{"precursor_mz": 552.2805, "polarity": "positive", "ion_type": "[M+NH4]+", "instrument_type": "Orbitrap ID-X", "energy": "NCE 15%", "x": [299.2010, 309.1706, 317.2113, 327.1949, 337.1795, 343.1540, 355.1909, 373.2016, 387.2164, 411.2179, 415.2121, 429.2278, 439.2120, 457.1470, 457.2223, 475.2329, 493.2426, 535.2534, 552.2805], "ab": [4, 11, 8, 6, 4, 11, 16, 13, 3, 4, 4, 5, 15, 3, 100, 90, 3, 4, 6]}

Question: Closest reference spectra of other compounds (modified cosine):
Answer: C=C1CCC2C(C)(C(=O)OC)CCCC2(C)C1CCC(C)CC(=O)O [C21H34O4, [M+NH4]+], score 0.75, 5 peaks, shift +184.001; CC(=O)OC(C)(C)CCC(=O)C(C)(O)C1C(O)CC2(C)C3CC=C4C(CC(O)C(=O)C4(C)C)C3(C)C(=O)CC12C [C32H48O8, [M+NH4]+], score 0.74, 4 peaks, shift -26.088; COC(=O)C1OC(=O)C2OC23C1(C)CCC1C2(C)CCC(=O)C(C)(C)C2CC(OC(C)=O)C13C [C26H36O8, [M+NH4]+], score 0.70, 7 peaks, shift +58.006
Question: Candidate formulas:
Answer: C28H38O10 (+0.3 ppm), C27H42ClF2O4P (-2.0 ppm), C35H32F2N2O (-3.0 ppm), C18H39FN6O9S (-3.1 ppm), C22H34ClF3N8O2 (+4.0 ppm); 166 CHNOPSFCl formulas within 5 ppm
Question: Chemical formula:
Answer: C28H38O10
Question: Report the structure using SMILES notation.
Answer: C1C(=O)C(C)(C)C2C(O)C(OC(C)=O)C3(C)C4C(=O)OC(C)(C(=O)OC)C(=O)C4(C)C(=C)CC3C2(C)C1O
